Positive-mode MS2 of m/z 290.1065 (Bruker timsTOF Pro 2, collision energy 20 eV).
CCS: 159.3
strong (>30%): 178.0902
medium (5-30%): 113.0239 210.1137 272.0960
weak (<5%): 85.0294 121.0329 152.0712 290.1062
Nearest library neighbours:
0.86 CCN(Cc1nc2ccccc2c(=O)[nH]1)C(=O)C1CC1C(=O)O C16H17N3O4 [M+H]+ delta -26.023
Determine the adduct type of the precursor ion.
[M+H]+
Mass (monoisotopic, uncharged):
289.0984
Which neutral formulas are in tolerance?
C12H19NO5S (+2.9 ppm), C15H16ClN3O (+3.6 ppm), C9H17F2NO7 (+6.6 ppm), C13H20FNOS2 (+7.6 ppm), C10H16ClF4N3 (+8.1 ppm); 33 CHNOPSFCl formulas within 10 ppm
Neutral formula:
C12H19NO5S
Compound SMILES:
S(C)(=O)(=O)CC(C)N(C(=O)C1CC1C(=O)O)C1CC1
